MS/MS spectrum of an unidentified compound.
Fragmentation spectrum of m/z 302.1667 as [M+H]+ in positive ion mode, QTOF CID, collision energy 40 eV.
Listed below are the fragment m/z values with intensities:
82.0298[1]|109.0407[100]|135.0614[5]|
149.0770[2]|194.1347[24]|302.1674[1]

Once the [M+H]+ adduct is accounted for, M = 302.1667 - 1.0073 = 301.1594 Da.
Formula: C17H20FN3O, +1.3 ppm, RDBE 9 (one of 21 candidates at 10 ppm).
Sub-formulas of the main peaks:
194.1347 C12H17FN+, loss of C5H4N2O
135.0614 C9H8F+, loss of C8H13N3O
109.0407 C5H5N2O+, loss of C12H16FN
Our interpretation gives 4-[(4-fluorophenyl)methyl]-1-(5-methyl-1H-pyrazole-4-carbonyl)piperidine (C17H20FN3O): Cc1[nH]ncc1C(=O)N1CCC(Cc2ccc(F)cc2)CC1
